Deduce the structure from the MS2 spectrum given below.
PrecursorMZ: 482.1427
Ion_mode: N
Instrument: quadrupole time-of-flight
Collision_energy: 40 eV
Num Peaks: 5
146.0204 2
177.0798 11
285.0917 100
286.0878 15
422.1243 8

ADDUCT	[M+HCOO]-
FORMULA	C20H27N3O4S2
SMILES	CCC(=O)NCc1cc(S(=O)(=O)N(C)C2CCCc3nc(C)sc32)ccc1OC
NAME	N-({2-methoxy-5-[methyl(2-methyl-4,5,6,7-tetrahydro-1,3-benzothiazol-7-yl)sulfamoyl]phenyl}methyl)propanamide
